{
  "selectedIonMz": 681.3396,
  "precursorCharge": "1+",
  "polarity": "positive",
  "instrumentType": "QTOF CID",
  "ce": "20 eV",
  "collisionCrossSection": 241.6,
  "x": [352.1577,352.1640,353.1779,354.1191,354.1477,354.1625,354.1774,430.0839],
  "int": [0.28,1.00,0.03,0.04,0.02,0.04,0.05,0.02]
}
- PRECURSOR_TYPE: [2M+Na]+
- What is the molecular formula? C18H23N3O3
- Double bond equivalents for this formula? 9
